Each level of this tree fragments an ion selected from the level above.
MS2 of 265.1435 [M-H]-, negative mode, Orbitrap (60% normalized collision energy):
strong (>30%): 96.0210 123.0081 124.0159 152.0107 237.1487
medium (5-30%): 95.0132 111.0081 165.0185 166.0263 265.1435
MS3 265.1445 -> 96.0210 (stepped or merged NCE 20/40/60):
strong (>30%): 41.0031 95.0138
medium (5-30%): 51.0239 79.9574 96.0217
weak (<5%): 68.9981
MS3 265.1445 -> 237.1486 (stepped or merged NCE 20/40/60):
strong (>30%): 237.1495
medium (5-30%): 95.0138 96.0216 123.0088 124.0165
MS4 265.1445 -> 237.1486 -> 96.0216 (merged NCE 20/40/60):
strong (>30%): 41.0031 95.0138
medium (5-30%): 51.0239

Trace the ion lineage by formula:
C15H21O4- -(C10H17O2)-> C5H4O2-
C15H21O4- -(CO)-> C14H21O3- -(C9H17O)-> C5H4O2-
{"formula": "C15H22O4", "smiles": "CCCCCCCCCC1=C(O)C(=O)C=C(O)C1=O", "name": "Homoembelin"}
